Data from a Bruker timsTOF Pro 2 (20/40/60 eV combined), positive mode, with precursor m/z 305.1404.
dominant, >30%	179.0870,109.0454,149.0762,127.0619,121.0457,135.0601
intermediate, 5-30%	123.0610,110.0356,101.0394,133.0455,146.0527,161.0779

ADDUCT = [M+H]+
FORMULA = C15H17FN4O2
SMILES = Cn1cc(C(=O)NC2(c3ccc(F)cc3)CCOCC2)nn1
